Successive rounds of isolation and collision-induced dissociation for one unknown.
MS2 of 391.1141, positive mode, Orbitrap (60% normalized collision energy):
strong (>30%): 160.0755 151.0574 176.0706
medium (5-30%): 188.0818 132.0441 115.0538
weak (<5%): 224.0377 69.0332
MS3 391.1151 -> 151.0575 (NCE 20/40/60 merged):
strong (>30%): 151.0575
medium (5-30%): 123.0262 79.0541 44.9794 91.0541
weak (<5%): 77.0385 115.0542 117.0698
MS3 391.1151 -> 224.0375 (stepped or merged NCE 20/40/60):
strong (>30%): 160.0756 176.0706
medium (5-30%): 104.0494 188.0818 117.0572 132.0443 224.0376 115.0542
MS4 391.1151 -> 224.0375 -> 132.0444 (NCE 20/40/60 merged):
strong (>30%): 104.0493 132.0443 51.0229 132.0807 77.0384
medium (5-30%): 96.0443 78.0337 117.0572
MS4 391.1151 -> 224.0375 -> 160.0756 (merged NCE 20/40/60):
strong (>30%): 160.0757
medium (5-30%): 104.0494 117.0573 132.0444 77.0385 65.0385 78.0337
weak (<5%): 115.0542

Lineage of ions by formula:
C19H23N2O3S2+ -(C10H12N2O3S)-> C9H11S+
C19H23N2O3S2+ -(C9H13NS)-> C10H10NO3S+ -(C2H4O2S)-> C8H6NO+
C19H23N2O3S2+ -(C9H13NS)-> C10H10NO3S+ -(O2S)-> C10H10NO+
ADDUCT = [M+H]+
FORMULA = C19H22N2O3S2
NAME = 4-(2-oxopyrrolidin-1-yl)-N-(4,5,6,7-tetrahydro-1-benzothiophen-3-ylmethyl)benzenesulfonamide
SMILES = C1CCCc2scc(CNS(=O)(=O)c3ccc(N4CCCC4=O)cc3)c21
